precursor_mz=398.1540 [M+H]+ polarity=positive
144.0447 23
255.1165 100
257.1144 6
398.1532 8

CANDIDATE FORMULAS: C21H23N3O3S (+1.8 ppm), C13H19N9O6 (+2.3 ppm), C16H27ClF2N3O2P (-7.6 ppm), C11H24F4N5O4P (-8.8 ppm), C13H24FN5O6S (+9.0 ppm); 118 CHNOPSFCl formulas within 10 ppm
FORMULA: C21H23N3O3S
NAME: 3-[4-(4-methylbenzenesulfonyl)-1,4-diazepane-1-carbonyl]-1H-indole
SMILES: c1(C(=O)N2CCCN(S(=O)(=O)c3ccc(C)cc3)CC2)c[nH]c2ccccc12
INSTRUMENT: Bruker timsTOF Pro 2
COLLISION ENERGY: 20 eV
CCS: 193.0
